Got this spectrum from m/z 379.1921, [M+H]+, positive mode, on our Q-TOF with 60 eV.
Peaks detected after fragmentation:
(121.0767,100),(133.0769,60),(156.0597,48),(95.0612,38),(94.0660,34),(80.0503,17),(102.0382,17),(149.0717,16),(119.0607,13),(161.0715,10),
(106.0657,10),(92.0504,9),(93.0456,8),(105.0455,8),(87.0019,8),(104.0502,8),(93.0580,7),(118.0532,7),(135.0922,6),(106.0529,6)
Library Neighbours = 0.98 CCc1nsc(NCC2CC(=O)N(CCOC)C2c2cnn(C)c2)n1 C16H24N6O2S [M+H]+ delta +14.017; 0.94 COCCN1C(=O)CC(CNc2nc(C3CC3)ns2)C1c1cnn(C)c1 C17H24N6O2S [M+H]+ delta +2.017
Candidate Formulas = C25H22N4 (+1.0 ppm), C17H26N6O2S (+2.7 ppm), C9H25F3N10OS (-9.9 ppm); 75 CHNOPSFCl formulas within 10 ppm
Formula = C17H26N6O2S
Fragments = 156.0597 C6H10N3S+; 149.0717 C8H9N2O+; 133.0769 C8H9N2+; 121.0767 C7H9N2+; 119.0607 C7H7N2+; 95.0612 C5H7N2+; 94.0660 C6H8N+; 80.0503 C5H6N+
Smiles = COCCN1C(=O)CC(CNc2nc(C(C)C)ns2)C1c1cnn(C)c1
